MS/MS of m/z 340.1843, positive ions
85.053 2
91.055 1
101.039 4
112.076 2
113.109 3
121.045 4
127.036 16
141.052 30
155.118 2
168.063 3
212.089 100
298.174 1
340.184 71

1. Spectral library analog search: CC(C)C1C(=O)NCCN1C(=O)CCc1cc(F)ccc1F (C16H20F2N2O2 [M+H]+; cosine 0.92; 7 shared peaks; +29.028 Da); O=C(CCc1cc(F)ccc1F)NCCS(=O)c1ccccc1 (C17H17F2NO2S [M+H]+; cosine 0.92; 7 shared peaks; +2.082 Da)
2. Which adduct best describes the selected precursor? [M+H]+
3. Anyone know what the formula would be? C17H23F2N3O2
4. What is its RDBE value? 7
5. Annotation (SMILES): CC(=O)N1CCN(CCNC(=O)CCc2cccc(F)c2F)CC1
6. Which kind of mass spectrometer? Bruker timsTOF Pro 2
7. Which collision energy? stepped 20/40/60 eV
8. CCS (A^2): 173.8
